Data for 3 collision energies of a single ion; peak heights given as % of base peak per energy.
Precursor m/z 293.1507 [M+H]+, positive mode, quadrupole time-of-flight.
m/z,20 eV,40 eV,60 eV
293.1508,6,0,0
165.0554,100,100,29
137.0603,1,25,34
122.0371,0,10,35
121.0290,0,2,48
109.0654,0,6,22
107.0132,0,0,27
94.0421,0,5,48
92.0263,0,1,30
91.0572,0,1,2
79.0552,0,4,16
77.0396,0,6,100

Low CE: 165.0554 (C9H9O3+) most intense. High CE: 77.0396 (C6H5+) most intense.
Annotated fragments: 165.0554 C9H9O3+; 137.0603 C8H9O2+; 122.0371 C7H6O2+; 121.0290 C7H5O2+; 109.0654 C7H9O+; 94.0421 C6H6O+; 92.0263 C6H4O+; 79.0552 C6H7+. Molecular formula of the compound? C15H20N2O4. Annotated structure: COc1ccc(C(=O)N2CCC(C(N)=O)CC2)cc1OC.
